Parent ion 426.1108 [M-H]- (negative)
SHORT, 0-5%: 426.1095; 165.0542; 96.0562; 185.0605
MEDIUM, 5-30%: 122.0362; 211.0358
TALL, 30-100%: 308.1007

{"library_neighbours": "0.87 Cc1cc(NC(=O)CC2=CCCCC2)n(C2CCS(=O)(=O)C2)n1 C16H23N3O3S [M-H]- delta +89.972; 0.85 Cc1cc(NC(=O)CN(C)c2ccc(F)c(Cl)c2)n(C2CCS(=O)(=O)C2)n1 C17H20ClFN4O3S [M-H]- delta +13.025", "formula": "C19H20F3N3O3S", "smiles": "Cc1cc(NC(=O)C2CC2c2ccc(C(F)(F)F)cc2)n(C2CCS(=O)(=O)C2)n1", "instrument": "Bruker timsTOF Pro 2", "collision_energy": "stepped 20/40/60 eV", "ccs": "212.9"}
